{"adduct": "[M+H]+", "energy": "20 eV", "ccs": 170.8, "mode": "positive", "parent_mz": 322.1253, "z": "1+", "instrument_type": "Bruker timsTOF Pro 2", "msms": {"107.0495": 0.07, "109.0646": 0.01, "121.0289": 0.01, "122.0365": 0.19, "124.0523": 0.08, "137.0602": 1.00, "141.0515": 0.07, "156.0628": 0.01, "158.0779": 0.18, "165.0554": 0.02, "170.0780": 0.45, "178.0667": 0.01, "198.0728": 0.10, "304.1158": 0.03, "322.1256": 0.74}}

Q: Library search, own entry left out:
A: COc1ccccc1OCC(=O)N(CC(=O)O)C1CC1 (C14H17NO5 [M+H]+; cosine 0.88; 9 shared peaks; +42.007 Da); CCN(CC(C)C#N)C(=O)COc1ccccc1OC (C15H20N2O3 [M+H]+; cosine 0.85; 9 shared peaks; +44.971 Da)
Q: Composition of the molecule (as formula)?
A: C17H17F2NO3
Q: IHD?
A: 9
Q: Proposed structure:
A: COc1ccccc1OCC(=O)NCCc1cc(F)cc(F)c1
